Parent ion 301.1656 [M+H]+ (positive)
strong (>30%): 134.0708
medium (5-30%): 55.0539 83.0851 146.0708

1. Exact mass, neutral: 300.1586
2. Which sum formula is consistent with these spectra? C16H20N4O2
3. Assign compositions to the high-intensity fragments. 134.0708 C7H8N3+; 83.0851 C6H11+; 55.0539 C4H7+
4. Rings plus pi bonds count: 9
5. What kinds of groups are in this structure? amide; benzene ring; imidazole
6. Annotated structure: O=C(CNC(=O)C1CCCCC1)Nc1nc2ccccc2[nH]1
7. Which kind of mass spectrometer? Orbitrap ID-X
8. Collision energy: NCE 60%
